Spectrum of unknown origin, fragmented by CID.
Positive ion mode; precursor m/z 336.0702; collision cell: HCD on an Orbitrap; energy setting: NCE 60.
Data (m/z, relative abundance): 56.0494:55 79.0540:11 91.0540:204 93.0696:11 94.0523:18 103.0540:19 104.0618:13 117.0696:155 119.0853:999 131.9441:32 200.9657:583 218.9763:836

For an [M+H]+ ion, the uncharged species has mass 336.0702 - 1.0073 = 335.0629 Da.
Allowing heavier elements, C15H18BrN3O fits at -1.2 ppm (RDBE 8).
Formulas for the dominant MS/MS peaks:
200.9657 C6H6BrN2O+, loss of C9H13N
119.0853 C9H11+, loss of C6H8BrN3O
117.0696 C9H9+, loss of C6H10BrN3O
91.0540 C7H7+, loss of C8H12BrN3O; benzyl/tropylium
56.0494 C3H6N+, loss of C12H13BrN2O
What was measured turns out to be Cc1ccc(C(C)NC(=O)c2nn(C)c(C)c2Br)cc1, i.e. C15H18BrN3O.
